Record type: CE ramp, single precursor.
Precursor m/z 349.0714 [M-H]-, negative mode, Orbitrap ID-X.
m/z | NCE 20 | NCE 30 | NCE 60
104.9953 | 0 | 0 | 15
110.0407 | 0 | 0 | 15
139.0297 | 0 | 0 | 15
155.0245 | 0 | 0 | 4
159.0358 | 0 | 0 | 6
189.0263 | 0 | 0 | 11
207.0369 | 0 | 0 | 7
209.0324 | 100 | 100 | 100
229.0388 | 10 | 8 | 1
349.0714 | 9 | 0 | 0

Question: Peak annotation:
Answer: 229.0388 C10H5F4N2-, 209.0324 C10H4F3N2-, 189.0263 C10H3F2N2-, 139.0297 C9H3N2-
Question: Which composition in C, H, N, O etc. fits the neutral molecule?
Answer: C16H10F4N4O
Question: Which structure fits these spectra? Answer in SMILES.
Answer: O=C(Nc1ccncc1)c1cnn(-c2ccccc2F)c1C(F)(F)F
